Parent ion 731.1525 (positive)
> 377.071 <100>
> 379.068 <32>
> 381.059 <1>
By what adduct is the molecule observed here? [2M+Na]+. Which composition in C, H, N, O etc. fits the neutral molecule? C16H19ClN2O3S. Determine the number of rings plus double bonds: 8. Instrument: Bruker timsTOF Pro 2. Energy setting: 20 eV. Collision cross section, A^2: 270.2.
